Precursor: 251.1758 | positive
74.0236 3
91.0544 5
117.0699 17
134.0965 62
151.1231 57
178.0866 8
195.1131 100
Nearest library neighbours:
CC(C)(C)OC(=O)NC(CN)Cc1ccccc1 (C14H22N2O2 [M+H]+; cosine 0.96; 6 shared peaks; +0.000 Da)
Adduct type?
[M+H]+
Neutral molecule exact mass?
250.1681
Give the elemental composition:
C14H22N2O2
Precursor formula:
C14H23N2O2+
Exercise: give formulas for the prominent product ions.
195.1131 C10H15N2O2+, 151.1231 C9H15N2+, 134.0965 C9H12N+
Which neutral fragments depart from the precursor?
C4H8 (butene) to 195.1131, C5H8O2 (a Boc group, as isobutene + CO2) to 151.1231
Is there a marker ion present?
91.0544 = benzyl/tropylium
Detected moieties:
primary amine; carbamate; benzene ring
Structure, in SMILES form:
CC(C)(C)OC(=O)NCC(N)Cc1ccccc1
Instrument:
Orbitrap ID-X
CE:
NCE 20
